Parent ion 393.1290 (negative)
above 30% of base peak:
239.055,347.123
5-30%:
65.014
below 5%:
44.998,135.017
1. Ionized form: [M+HCOO]-
2. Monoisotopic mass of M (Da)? 348.1310
3. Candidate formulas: C12H20F4N2O5 (-0.1 ppm), C16H15F3N6 (-0.7 ppm), C11H21N6O5P (-0.9 ppm), C13H24F4N2S2 (-2.6 ppm); 39 CHNOPSFCl formulas within 5 ppm
4. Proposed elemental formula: C16H15F3N6
5. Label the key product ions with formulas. 347.123 C16H14F3N6-; 239.055 C10H6F3N4-
6. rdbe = 11
7. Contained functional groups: pyridine; pyrazole; pyrimidine; trifluoromethyl
8. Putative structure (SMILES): C(Nc1cc(C(F)(F)F)nc(-c2cccnc2)n1)c1cnn(C)c1C
9. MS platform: Orbitrap ID-X, MSn scans merged into one pseudo-MS2
10. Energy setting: NCE 15/20/40/60 merged
